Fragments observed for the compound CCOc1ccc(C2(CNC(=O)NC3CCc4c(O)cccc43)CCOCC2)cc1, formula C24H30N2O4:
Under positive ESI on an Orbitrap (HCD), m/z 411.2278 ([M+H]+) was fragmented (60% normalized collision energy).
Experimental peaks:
{"peaks": {"173.0962": [38, "C12H13O+"], "147.0804": [18, "C10H11O+"], "145.0646": [70, "C10H9O+"], "144.0569": [8, "C10H8O+"], "135.0802": [16, "C9H11O+"], "133.0646": [100, "C9H9O+"], "131.0490": [7, "C9H7O+"], "117.0697": [10, "C9H9+"], "107.0489": [35, "C7H7O+"], "105.0696": [33, "C8H9+"], "97.0645": [10, "C6H9O+"], "61.0394": [7, "CH5N2O+"]}}
